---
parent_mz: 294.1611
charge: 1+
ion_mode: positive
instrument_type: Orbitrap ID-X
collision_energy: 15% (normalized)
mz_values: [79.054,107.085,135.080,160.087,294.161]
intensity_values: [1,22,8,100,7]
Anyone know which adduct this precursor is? [M+H]+
Which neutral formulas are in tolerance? C8H20FN9S (-2.8 ppm), C17H24ClNO (-2.8 ppm), C18H19N3O (+3.4 ppm), C8H17F2N9O (+4.8 ppm); 9 CHNOPSFCl formulas within 5 ppm
Formula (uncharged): C18H19N3O
Interpreted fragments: 160.087 C9H10N3+; 135.080 C9H11O+; 107.085 C8H11+
Which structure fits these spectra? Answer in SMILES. O=C(Nc1[nH]ncc1-c1ccccc1)C1CC2C=CC1CC2
